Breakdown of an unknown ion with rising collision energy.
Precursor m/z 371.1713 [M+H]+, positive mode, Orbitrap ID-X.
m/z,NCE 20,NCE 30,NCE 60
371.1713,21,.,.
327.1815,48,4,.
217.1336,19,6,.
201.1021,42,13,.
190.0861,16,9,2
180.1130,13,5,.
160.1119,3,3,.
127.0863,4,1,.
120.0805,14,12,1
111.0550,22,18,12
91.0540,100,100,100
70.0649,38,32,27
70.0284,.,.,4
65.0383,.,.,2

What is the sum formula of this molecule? C19H22N4O4. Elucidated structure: Cc1nccc(OC2CCN(C(=O)CNC(=O)OCc3ccccc3)C2)n1.
